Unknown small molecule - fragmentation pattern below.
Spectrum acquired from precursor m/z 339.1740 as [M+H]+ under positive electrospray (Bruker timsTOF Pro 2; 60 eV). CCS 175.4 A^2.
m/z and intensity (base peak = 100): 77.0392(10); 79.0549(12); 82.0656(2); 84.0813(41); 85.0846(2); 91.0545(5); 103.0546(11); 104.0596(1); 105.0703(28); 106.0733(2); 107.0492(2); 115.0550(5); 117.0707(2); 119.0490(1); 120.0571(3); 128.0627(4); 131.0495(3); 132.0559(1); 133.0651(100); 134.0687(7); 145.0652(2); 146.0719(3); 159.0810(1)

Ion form [M+H]+; neutral M computed as 339.1740 - 1.0073 = 338.1667.
Accurate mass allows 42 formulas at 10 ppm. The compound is C17H26N2O3S (+0.9 ppm, 6 rings plus double bonds).
Here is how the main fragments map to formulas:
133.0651 C9H9O+, loss of C8H18N2O2S
128.0627 C10H8+, loss of C7H19N2O3S
115.0550 C9H7+, loss of C8H20N2O3S
105.0703 C8H9+, loss of C9H18N2O3S
103.0546 C8H7+, loss of C9H20N2O3S
91.0545 C7H7+, loss of C10H20N2O3S; benzyl/tropylium
84.0813 C5H10N+, loss of C12H17NO3S
79.0549 C6H7+, loss of C11H20N2O3S
77.0392 C6H5+, loss of C11H22N2O3S; phenyl
Proposed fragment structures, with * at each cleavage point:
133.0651 *Cc1ccc2c(c1)CCO2
84.0813 *CN1CCC(*)C1
The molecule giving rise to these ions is CCNS(=O)(=O)C1CCN(CCCc2ccc3c(c2)CCO3)C1 (C17H26N2O3S).
